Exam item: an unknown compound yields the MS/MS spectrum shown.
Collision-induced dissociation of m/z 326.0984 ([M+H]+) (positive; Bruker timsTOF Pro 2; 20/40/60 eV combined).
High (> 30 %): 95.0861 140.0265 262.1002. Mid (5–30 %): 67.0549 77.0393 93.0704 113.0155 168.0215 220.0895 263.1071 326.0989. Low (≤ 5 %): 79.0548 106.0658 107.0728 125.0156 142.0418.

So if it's [M+H]+, the molecule itself is 326.0984 - 1.0073 = 325.0911 Da.
Taking C16H20ClNO2S from the 68 candidates at 10 ppm (+2.4 ppm error, RDBE 7).
Fragment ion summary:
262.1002 C15H17ClNO+, loss of CH4OS
220.0895 C13H15ClN+, loss of C3H6O2S
168.0215 C8H7ClNO+, loss of C8H14OS
140.0265 C7H7ClN+, loss of C9H14O2S
113.0155 C6H6Cl+, loss of C10H15NO2S
95.0861 C7H11+, loss of C9H10ClNO2S
77.0393 C6H5+, loss of C10H16ClNO2S; phenyl
Q: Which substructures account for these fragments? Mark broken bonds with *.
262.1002 *Cc1cc(NC(=O)CC2=CCCCC2)ccc1Cl
140.0265 *Cc1cc(N*)ccc1Cl
113.0155 *c1ccc(Cl)c(*)c1
95.0861 *CC1=CCCCC1
Identified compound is N-[4-chloro-3-(methanesulfinylmethyl)phenyl]-2-(cyclohex-1-en-1-yl)acetamide; C16H20ClNO2S; CS(=O)Cc1cc(NC(=O)CC2=CCCCC2)ccc1Cl
